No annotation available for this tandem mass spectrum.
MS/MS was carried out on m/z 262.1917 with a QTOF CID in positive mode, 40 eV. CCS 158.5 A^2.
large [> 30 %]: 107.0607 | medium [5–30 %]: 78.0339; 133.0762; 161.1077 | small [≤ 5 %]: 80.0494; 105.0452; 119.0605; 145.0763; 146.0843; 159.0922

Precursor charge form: [M+H]+. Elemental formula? C15H23N3O. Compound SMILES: OC1CCC(NC2CCN(c3ccccn3)CC2)C1.
